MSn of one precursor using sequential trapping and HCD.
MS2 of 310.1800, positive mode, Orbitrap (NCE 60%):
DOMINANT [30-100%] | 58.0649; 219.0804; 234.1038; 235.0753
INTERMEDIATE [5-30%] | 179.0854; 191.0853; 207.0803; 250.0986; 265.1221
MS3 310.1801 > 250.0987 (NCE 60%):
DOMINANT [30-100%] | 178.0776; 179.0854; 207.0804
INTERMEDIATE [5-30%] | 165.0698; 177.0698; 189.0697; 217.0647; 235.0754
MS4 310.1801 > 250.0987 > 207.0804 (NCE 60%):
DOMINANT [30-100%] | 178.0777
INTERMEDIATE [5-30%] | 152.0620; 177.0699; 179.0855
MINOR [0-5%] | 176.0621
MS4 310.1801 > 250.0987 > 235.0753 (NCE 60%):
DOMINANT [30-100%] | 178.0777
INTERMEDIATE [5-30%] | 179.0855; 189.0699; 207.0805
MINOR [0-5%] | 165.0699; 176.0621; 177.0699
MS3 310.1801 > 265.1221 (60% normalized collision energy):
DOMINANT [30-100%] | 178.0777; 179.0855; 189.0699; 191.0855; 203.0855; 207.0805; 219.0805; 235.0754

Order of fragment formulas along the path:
C20H24NO2+ -(C3H10N)-> C17H14O2+ -(C2H3O)-> C15H11O+
C20H24NO2+ -(C3H10N)-> C17H14O2+ -(CH3)-> C16H11O2+
C20H24NO2+ -(C2H7N)-> C18H17O2+
Note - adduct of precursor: [M+H]+
Composition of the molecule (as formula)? C20H23NO2
Structural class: 6,6a-secoaporphines
State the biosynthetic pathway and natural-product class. Alkaloids > Tyrosine alkaloids > Aporphine alkaloids
Connectivity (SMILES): COc1cc(CCN(C)C)c2ccc3ccccc3c2c1OC
What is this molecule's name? Atherosperminine
